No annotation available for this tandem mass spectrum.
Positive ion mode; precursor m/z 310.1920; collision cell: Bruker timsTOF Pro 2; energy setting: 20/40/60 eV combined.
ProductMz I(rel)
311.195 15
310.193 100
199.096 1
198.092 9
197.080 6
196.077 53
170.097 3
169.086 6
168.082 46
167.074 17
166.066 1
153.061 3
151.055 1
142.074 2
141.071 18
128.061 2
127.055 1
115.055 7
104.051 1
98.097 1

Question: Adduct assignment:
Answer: [M+H]+
Question: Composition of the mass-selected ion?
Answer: C19H24N3O+
Question: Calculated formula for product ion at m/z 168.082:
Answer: C12H10N+
Question: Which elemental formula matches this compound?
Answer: C19H23N3O
Question: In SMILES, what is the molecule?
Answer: Cc1nc(-c2ccccc2)ccc1C(=O)N1CCC(CN)CC1
